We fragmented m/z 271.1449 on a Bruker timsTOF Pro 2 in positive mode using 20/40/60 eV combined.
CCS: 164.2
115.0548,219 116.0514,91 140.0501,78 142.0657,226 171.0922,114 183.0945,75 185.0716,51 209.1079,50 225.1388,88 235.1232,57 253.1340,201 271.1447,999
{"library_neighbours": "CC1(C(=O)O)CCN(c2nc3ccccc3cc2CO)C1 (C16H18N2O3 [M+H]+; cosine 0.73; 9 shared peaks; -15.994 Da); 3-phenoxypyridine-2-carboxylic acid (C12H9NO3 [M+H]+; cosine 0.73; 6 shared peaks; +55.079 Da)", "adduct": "[M+H]+", "candidate_formulas": "C11H21F3N2S (-0.5 ppm), C10H24Cl2N4 (-0.7 ppm), C7H20FN6O2P (+2.5 ppm), C16H18N2O2 (+2.9 ppm), C10H20F2N2O4 (-5.5 ppm); 19 CHNOPSFCl formulas within 10 ppm", "formula": "C16H18N2O2", "precursor_ion": "C16H19N2O2+", "fragments": "253.1340 C16H17N2O+; 225.1388 C15H17N2+; 171.0922 C11H11N2+; 142.0657 C10H8N+; 140.0501 C10H6N+", "smiles": "Cc1cc(N2CC(C)C(C(=O)O)C2)nc2ccccc12"}
